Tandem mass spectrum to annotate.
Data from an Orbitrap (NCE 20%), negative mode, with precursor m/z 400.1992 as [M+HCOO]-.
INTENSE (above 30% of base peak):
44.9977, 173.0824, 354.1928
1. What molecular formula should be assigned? C19H25N5O2
2. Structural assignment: C12(CCCC1NC(=O)Cn1nnc(-c3ccc(C)cc3)n1)CCOCC2
